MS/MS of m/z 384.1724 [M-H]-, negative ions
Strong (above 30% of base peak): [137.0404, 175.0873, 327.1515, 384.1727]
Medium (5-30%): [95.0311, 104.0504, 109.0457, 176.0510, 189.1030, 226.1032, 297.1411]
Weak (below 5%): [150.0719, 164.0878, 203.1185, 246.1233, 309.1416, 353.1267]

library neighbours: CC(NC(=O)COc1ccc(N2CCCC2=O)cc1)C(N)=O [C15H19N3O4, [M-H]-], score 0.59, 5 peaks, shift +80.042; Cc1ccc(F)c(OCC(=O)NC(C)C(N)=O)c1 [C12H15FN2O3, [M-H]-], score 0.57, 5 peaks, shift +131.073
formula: C21H24FN3O3
fragments: 327.1515 C19H20FN2O2-, 175.0873 C10H11N2O-, 137.0404 C8H6FO-
groups: amide, tertiary amine, benzene ring, morpholine, aryl fluoride
smiles: O1CCN(CC(=O)NC(C(=O)NC)c2ccccc2)CC1c1cccc(F)c1
instrument: Bruker timsTOF Pro 2
collision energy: stepped 20/40/60 eV
ccs: 196.6
